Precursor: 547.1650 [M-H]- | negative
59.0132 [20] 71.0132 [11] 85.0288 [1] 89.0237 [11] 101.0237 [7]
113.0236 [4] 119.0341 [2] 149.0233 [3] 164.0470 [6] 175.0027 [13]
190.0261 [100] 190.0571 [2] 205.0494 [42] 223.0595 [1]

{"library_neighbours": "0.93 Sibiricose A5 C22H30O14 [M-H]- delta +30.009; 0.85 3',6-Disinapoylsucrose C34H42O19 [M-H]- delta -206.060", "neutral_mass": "548.1741", "formula": "C23H32O15", "fragments": "205.0494 C11H9O4-; 190.0261 C10H6O4-; 59.0132 C2H3O2-", "diagnostic_ions": "113.0236 = hexuronic-acid or hexose ring fragment, 59.0132 = acetate or sugar cross-ring ion", "rdbe": "8", "class": "Cinnamic acids and derivatives / Hydroxycinnamic acids and derivatives", "smiles": "c1(C=CC(=O)OC2C(O)C(CO)OC2(CO)OC2OC(CO)C(O)C(O)C2O)cc(OC)c(O)c(OC)c1", "name": "Sibiricose A6", "main_genus": "Polygala", "instrument": "Orbitrap ID-X", "collision_energy": "NCE 60"}
